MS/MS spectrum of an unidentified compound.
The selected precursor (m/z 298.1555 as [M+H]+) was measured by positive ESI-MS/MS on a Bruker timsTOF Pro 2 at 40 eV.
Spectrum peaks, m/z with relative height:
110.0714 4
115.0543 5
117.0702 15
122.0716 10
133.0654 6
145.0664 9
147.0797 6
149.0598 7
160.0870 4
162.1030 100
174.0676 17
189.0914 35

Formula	C17H19N3O2
Smiles	Cc1ccnc(N2CCCC2c2ccc3c(c2)OCCO3)n1
Name	2-[2-(2,3-dihydro-1,4-benzodioxin-6-yl)pyrrolidin-1-yl]-4-methylpyrimidine
